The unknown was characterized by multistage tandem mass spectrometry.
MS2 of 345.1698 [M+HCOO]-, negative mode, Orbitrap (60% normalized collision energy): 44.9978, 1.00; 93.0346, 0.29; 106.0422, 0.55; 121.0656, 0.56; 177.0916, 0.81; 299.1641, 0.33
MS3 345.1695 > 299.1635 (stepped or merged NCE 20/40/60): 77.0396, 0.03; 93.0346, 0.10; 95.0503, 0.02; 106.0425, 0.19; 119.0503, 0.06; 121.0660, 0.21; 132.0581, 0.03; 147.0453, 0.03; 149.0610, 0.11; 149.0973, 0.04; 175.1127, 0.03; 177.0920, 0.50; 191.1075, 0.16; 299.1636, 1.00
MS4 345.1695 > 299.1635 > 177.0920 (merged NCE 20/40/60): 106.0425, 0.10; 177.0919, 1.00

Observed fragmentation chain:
C20H25O5- -(CH2O2)-> C19H23O3- -(C8H10O)-> C11H13O2-
Write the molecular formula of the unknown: C19H24O3. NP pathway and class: Shikimates and Phenylpropanoids > Diarylheptanoids. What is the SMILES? Oc1ccc(CCCCC(O)CCc2ccc(O)cc2)cc1. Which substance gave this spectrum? (+)-Centrolobol.
